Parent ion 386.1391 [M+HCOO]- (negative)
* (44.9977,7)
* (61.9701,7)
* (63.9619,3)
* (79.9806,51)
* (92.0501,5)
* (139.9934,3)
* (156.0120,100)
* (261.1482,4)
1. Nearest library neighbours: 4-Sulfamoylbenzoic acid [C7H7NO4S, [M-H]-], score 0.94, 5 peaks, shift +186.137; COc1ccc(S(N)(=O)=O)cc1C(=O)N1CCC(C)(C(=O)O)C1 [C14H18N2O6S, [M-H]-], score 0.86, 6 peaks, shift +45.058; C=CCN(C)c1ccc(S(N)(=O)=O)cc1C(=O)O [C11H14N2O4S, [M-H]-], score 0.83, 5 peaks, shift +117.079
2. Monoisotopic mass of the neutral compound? 341.1409
3. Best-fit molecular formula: C15H23N3O4S
4. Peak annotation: 156.0120 C6H6NO2S-; 92.0501 C6H6N-; 79.9806 H2NO2S-; 61.9701 NOS-
5. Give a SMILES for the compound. CCN1CCCC1CNC(=O)c1cc(S(N)(=O)=O)ccc1OC
6. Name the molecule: Levosulpiride
7. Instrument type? Orbitrap ID-X
8. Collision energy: NCE 60
